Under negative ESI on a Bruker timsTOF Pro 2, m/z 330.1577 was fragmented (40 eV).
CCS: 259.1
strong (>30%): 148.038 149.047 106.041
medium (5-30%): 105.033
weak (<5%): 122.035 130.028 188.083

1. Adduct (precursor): [M-H]-
2. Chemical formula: C16H21N5O3
3. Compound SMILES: CC(C)C(=O)N1CCC(c2nc(-c3cc(C(N)=O)c[nH]3)no2)CC1
